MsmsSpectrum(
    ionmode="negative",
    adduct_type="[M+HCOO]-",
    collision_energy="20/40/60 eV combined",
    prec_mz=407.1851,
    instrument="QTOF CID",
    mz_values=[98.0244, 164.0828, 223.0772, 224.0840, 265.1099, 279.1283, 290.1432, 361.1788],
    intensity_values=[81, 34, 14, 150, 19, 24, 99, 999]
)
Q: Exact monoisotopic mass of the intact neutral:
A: 362.1867
Q: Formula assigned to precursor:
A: C18H24FN6O4-
Q: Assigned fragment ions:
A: 361.1788 C17H22FN6O2-, 290.1432 C14H17FN5O-, 224.0840 C10H11FN3O2-, 164.0828 C8H10N3O-, 98.0244 C4H4NO2-
Q: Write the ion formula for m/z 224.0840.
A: C10H11FN3O2-
Q: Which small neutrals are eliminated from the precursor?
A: CH2O2 (formic acid from the adduct) to 361.1788
Q: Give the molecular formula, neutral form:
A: C17H23FN6O2
Q: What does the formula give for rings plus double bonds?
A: 9
Q: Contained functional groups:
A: amide; lactam; imidazole; pyrazole
Q: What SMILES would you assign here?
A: CCN1C(=O)CC(C(=O)NCc2cnn(CCF)c2)C1c1nccn1C
